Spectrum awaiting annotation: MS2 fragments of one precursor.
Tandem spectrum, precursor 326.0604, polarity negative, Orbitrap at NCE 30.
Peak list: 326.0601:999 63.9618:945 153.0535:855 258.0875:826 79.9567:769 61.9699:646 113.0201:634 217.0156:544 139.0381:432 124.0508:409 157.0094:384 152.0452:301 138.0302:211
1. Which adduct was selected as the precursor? [M-H]-
2. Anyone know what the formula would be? C13H14FN3O4S
3. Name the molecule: N-(2,4-dimethoxypyrimidin-5-yl)-1-(2-fluorophenyl)methanesulfonamide
4. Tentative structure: S(=O)(=O)(Cc1ccccc1F)Nc1cnc(OC)nc1OC
